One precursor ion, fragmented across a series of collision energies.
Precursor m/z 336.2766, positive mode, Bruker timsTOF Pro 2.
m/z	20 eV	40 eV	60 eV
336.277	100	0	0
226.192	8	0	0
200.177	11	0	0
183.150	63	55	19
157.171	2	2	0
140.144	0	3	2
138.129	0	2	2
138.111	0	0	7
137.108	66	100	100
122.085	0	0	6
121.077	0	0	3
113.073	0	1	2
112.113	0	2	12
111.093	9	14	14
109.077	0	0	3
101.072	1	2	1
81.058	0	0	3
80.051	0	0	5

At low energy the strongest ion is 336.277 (C18H34N5O+), but at high energy 137.108 (C8H13N2+) outgrows it.
Ion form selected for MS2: [M+H]+
Top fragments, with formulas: 200.177 C10H22N3O+, 183.150 C10H19N2O+, 137.108 C8H13N2+, 112.113 C7H14N+, 111.093 C6H11N2+
Which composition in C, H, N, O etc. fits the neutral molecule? C18H33N5O
Write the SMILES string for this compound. Cc1nn(C)c(C)c1C(C)NC(=O)NCCCN1CCC(C)CC1
